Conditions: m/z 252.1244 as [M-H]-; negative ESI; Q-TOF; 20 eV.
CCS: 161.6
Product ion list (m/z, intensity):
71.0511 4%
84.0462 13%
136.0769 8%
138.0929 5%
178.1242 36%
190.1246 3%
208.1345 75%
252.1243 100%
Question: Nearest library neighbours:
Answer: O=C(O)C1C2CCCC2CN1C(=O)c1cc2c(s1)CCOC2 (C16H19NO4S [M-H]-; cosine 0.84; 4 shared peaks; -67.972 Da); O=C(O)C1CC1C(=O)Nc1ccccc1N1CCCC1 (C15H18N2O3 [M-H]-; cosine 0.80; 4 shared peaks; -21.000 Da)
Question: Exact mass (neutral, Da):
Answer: 253.1314
Question: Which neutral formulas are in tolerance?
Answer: C13H19NO4 (+1.1 ppm), C8H20ClN5O2 (+4.4 ppm), C7H20N5O3P (+5.1 ppm), C14H20FNS (+6.4 ppm); 9 CHNOPSFCl formulas within 10 ppm
Question: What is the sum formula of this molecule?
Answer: C13H19NO4
Question: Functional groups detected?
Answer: carboxylic acid, amide
Question: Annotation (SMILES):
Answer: CC1(C)C(NC(=O)C2(C(=O)O)CC2)C2CCOC21
Question: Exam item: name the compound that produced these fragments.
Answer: 1-({7,7-dimethyl-2-oxabicyclo[3.2.0]heptan-6-yl}carbamoyl)cyclopropane-1-carboxylic acid
